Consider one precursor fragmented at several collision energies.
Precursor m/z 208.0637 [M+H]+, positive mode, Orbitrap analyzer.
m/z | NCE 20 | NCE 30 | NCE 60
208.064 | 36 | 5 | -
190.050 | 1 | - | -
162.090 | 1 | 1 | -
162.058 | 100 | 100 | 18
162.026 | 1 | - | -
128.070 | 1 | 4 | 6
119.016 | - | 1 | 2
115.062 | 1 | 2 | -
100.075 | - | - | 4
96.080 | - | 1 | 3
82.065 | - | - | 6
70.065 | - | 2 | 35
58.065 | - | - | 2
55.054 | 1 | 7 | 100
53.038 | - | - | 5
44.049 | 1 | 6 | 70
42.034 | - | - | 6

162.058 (C6H12NO2S+) dominates at low energy and 55.054 (C4H7+) at high energy.
1. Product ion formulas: 162.058 C6H12NO2S+, 70.065 C4H8N+, 55.054 C4H7+, 44.049 C2H6N+
2. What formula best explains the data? C7H13NO4S
3. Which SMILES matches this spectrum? CN(CC(=O)O)C1CCS(=O)(=O)C1
